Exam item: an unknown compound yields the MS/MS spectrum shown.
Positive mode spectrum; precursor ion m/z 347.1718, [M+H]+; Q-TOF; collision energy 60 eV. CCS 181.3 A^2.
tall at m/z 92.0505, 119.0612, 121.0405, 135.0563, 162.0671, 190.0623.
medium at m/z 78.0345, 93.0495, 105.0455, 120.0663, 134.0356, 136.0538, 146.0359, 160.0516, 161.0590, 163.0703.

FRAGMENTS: 190.0623 C9H8N3O2+; 162.0671 C8H8N3O+; 121.0405 C6H5N2O+; 119.0612 C7H7N2+; 92.0505 C6H6N+
FORMULA: C17H22N4O4
SMILES: Cn1nc(-c2ccco2)cc1NC(=O)N1CCOC2(CCCOC2)C1
